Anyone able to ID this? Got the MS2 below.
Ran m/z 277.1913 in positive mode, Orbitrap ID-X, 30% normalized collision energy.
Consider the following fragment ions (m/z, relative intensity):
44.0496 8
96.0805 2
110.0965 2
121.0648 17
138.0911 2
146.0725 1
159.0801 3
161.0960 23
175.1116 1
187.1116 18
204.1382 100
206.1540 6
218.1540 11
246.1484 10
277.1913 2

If [M+H]+ is correct, the neutral compound is 277.1913 - 1.0073 = 276.1840 Da.
4 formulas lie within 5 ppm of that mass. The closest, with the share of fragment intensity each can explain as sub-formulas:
C16H24N2O2 +0.9 ppm, 100%
C9H24N8S -1.6 ppm, 6%
C13H25FN2O3 -3.2 ppm, 6%
C11H25ClN6 +4.0 ppm, 19%
Discriminating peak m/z 138.0911: C16H24N2O2 explains as C8H12NO+; C11H25ClN6 has no candidate.
The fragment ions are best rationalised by C16H24N2O2 (delta +0.9 ppm, RDBE 6).
The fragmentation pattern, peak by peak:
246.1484 C15H20NO2+, loss of methylamine (CH5N)
218.1540 C14H20NO+, loss of C2H5NO
206.1540 C13H20NO+, loss of C3H5NO
204.1382 C13H18NO+, loss of C3H7NO
187.1116 C13H15O+, loss of C3H10N2O
161.0960 C11H13O+, loss of C5H12N2O
121.0648 C8H9O+, loss of C8H16N2O
44.0496 C2H6N+, loss of C14H19NO2
Structure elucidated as COc1ccc(C2C(CNC(C)=O)CCCN2C)cc1; its formula is C16H24N2O2.
